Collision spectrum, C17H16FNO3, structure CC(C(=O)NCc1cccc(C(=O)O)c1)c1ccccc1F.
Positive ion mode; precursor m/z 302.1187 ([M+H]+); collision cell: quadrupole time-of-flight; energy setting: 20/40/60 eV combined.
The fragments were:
77.039 22 C6H5+
79.055 9 C6H7+
103.055 8
107.050 7 C7H7O+
123.062 21 C8H8F+
135.045 70 C8H7O2+
284.109 100 C17H15FNO2+
302.120 8 C17H17FNO3+
